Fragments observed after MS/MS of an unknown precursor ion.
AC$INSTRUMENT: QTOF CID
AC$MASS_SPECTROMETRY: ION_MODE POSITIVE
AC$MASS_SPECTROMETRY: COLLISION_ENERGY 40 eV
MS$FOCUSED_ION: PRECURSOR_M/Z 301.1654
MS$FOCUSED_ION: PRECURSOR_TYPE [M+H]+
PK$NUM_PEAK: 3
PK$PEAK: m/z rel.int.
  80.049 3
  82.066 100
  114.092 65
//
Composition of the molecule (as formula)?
C16H20N4O2
Proposed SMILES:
COC1CC(C(=O)Nc2cnn(-c3ccccc3)c2)N(C)C1
